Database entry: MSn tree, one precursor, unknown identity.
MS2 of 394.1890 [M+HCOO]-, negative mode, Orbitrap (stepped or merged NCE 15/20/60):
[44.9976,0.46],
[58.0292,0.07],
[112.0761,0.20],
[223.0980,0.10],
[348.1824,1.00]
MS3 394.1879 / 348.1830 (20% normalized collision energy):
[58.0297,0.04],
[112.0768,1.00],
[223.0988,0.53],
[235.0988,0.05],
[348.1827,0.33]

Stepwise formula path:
C21H24N5O3-, minus CH2O2 gives C20H22N5O-
1. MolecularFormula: C20H23N5O
2. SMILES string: c1cc(-c2nc3cnccn3c2NCCC(=O)NCC2CC2)ccc1C
3. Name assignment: N-(CYCLOPROPYLMETHYL)-3-{[2-(4-METHYLPHENYL)IMIDAZO[1,2-A]PYRAZIN-3-YL]AMINO}PROPANAMIDE
